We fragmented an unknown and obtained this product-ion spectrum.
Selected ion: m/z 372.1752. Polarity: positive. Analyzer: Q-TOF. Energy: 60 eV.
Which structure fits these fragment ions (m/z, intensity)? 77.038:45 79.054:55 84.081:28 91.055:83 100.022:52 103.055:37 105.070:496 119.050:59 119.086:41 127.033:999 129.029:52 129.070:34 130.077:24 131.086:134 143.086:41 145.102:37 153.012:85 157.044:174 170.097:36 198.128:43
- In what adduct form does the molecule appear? [M+H]+
- Determine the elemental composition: C20H25N3O2S
- Compound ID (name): 2-(3-methylphenyl)-N-{4H,6H,7H-pyrano[4,3-d][1,3]thiazol-2-yl}azepane-1-carboxamide
- Propose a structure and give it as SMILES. Cc1cccc(C2CCCCCN2C(=O)Nc2nc3c(s2)COCC3)c1
